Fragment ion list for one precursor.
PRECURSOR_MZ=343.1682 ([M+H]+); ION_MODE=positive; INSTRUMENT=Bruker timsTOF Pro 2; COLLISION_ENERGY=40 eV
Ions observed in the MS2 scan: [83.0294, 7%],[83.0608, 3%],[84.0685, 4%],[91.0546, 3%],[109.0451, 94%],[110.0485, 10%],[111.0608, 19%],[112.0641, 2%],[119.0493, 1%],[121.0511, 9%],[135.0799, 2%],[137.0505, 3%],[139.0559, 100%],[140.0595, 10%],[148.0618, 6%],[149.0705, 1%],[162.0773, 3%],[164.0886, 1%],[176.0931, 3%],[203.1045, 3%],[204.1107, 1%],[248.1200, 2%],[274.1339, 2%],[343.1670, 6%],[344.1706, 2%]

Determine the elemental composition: C17H19FN6O
Tentative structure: c1(OC)ccc(F)cc1CN1CCN(c2ccc3nncn3n2)CC1
